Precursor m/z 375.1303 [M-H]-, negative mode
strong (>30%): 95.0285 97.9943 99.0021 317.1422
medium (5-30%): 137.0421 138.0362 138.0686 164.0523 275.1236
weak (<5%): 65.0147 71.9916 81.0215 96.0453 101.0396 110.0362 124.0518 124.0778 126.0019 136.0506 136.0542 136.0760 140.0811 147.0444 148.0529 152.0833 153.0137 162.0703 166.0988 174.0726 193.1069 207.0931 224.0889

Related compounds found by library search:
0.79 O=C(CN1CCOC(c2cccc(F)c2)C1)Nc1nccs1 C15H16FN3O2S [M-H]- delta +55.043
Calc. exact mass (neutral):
376.1369
Neutral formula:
C18H21FN4O2S
Proposed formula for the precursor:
C18H20FN4O2S-
Assign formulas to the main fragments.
164.0523 C9H7FNO-; 138.0362 C7H5FNO-; 99.0021 C3H3N2S-; 97.9943 C3H2N2S-; 96.0453 C5H6NO-
What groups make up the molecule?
amide, tertiary amine, benzene ring, thiazole, aryl fluoride
Structure, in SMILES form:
CC(C(=O)Nc1nccs1)N1CCCN(C(=O)c2ccc(F)cc2)CC1
Which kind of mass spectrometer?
Bruker timsTOF Pro 2
Energy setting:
60 eV
Collision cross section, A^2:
186.4
